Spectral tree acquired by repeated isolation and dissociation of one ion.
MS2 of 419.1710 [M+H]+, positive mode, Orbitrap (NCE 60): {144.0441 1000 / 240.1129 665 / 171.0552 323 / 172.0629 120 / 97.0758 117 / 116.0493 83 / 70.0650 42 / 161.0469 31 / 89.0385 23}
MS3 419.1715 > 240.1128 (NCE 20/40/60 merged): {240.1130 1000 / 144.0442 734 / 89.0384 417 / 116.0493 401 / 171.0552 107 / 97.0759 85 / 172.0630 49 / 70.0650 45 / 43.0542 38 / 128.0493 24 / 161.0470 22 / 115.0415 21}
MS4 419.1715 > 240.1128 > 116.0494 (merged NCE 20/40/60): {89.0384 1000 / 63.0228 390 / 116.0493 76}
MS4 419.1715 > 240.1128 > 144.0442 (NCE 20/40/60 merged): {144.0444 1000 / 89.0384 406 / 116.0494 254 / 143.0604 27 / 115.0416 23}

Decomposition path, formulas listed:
C23H23N4O4+ -(C9H9NO3)-> C14H14N3O+ -(C6H8N2O)-> C8H6N+
C23H23N4O4+ -(C9H9NO3)-> C14H14N3O+ -(C5H8N2)-> C9H6NO+
Neutral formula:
C23H22N4O4
Propose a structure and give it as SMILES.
CCCc1nnc(-c2cc3ccccc3n2CC(=O)Nc2ccc3c(c2)OCCO3)o1
